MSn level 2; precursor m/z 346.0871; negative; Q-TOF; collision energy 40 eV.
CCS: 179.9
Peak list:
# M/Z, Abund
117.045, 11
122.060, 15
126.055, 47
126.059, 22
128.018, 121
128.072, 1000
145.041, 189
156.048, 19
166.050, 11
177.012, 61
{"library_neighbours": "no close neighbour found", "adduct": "[M-H]-", "formula": "C16H17N3O4S", "smiles": "O=C(O)C1CCN(C(=O)CSc2nnc(-c3ccccc3)o2)CC1", "name": "1-{2-[(5-phenyl-1,3,4-oxadiazol-2-yl)sulfanyl]acetyl}piperidine-4-carboxylic acid"}
